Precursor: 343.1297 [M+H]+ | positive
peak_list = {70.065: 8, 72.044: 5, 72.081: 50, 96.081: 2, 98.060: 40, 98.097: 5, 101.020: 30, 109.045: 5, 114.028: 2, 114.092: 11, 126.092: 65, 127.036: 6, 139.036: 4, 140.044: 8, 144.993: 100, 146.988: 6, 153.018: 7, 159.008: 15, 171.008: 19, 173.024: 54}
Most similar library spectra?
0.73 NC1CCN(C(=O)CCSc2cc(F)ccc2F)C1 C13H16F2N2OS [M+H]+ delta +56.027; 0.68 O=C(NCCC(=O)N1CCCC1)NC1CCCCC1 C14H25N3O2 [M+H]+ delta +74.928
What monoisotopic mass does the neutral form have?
342.1214
Which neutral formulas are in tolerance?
C16H20F2N2O2S (+3.1 ppm), C11H20F6N2OS (+6.9 ppm), C10H21Cl2FN8 (-7.6 ppm); 74 CHNOPSFCl formulas within 10 ppm
Top-ranked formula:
C16H20F2N2O2S
Class-specific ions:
109.045 = fluorobenzyl; 70.065 = pyrrolinium (proline/pyrrolidine immonium)
Present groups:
amide; thioether; benzene ring; pyrrolidine; aryl fluoride
Proposed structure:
O=C(CCSc1cc(F)ccc1F)NCCC(=O)N1CCCC1
Instrument:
Bruker timsTOF Pro 2
Energy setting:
60 eV
Collision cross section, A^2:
178.1
